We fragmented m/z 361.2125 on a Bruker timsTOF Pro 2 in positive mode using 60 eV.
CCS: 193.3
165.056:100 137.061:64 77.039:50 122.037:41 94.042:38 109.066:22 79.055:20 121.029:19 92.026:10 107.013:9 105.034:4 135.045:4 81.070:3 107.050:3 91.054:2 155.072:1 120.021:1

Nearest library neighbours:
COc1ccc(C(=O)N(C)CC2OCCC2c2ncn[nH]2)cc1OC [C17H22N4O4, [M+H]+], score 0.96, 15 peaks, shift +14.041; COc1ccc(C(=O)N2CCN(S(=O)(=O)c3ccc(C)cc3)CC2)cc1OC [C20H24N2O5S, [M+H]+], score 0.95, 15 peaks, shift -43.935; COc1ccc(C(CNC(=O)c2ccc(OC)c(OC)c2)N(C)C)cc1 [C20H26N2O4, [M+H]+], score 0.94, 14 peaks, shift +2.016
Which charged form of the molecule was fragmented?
[M+H]+
neutral_monoisotopic_mass:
360.2049
What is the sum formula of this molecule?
C20H28N2O4
Which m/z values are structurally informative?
135.045 = methylenedioxybenzyl or methoxybenzoyl; 105.034 = benzoyl; 77.039 = phenyl
SMILES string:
COc1ccc(C(=O)N2CCC(NC(=O)C(C)C3CC3)CC2)cc1OC
